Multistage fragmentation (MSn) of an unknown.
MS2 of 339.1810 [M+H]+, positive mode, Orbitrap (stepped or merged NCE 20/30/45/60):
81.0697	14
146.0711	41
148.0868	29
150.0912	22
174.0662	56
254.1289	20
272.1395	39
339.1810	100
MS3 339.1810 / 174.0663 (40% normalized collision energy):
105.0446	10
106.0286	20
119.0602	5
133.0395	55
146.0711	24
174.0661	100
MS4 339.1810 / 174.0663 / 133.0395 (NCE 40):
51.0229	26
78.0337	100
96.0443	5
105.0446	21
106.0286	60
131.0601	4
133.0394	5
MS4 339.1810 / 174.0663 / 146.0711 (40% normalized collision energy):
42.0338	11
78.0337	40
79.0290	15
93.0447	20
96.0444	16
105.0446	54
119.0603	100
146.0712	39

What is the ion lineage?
C19H23N4O2+, minus C10H15NO gives C9H8N3O+, minus C2H3N gives C7H5N2O+
C19H23N4O2+, minus C10H15NO gives C9H8N3O+, minus CO gives C8H8N3+
1. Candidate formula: C19H22N4O2
2. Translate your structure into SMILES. Cc1nc2ccc(NC(=O)CC3(n4cccc4)CCOCC3)cc2[nH]1
